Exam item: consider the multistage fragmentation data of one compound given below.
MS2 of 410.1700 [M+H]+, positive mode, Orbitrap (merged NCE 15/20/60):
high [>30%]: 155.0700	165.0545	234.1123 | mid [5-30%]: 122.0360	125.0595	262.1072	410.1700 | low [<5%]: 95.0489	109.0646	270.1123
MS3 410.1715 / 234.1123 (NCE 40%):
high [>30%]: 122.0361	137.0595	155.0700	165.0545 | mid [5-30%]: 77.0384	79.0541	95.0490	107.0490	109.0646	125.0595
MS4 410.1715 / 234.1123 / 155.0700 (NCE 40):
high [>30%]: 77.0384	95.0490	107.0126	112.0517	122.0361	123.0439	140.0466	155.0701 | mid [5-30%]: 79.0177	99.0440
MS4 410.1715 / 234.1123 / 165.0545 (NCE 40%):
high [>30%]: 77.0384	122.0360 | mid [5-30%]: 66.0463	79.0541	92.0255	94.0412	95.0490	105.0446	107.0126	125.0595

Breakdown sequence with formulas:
C22H24N3O5+, minus C9H8N2O2 gives C13H16NO3+, minus C4H7N gives C9H9O3+
From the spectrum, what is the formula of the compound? C22H23N3O5. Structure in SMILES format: COc1ccc(-c2noc(C3CCCN3C(=O)c3c(OC)cccc3OC)n2)cc1. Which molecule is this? 5-[1-(2,6-DIMETHOXYBENZOYL)PYRROLIDIN-2-YL]-3-(4-METHOXYPHENYL)-1,2,4-OXADIAZOLE.
